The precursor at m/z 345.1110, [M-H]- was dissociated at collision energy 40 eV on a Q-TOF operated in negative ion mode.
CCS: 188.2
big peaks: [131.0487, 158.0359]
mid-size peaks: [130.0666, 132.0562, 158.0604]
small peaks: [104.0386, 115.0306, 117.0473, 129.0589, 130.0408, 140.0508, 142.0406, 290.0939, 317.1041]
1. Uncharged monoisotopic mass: 346.1178
2. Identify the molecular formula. C18H14N6O2
3. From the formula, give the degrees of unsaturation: 15
4. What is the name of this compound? 6-(furan-2-yl)-2-methyl-N-[4-(1H-1,2,3,4-tetrazol-1-yl)phenyl]pyridine-3-carboxamide
5. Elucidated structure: Cc1nc(-c2ccco2)ccc1C(=O)Nc1ccc(-n2cnnn2)cc1
